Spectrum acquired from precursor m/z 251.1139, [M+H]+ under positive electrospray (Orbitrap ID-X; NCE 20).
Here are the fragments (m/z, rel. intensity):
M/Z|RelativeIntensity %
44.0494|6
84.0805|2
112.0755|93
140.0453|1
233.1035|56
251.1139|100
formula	C11H14N4O3
smiles	CN1CCC(CNC(=O)c2cc(=O)[nH]cn2)C1=O
